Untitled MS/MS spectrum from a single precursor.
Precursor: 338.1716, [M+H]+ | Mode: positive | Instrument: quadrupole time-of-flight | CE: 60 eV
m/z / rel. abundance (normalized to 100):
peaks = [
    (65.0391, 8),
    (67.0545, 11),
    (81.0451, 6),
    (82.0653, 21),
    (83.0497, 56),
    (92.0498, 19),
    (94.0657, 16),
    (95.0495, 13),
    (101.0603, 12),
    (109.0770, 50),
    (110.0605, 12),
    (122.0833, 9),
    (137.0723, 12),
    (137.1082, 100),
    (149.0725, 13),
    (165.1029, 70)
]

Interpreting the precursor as [M+H]+ gives M = 338.1716 - 1.0073, i.e. 337.1643 Da.
Of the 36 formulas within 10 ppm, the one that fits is C16H23N3O5 (+1.6 ppm, RDBE 7).
Explaining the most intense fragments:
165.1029 C9H13N2O+, loss of C7H11NO4
137.1082 C8H13N2+, loss of C8H11NO5
109.0770 C6H9N2+, loss of C10H15NO5
94.0657 C6H8N+, loss of C10H16N2O5
92.0498 C6H6N+, loss of C10H18N2O5
83.0497 C5H7O+, loss of C11H17N3O4
82.0653 C5H8N+, loss of C11H16N2O5
Substructures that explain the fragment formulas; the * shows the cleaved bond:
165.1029 *Cc1c(CC)c(CC)n[nH]c1=O
83.0497 *C1CC(C)C(*)O1
Structure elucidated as CCc1n[nH]c(=O)c(CNC(=O)C2CC(C)C(C(=O)O)O2)c1CC; its formula is C16H23N3O5.
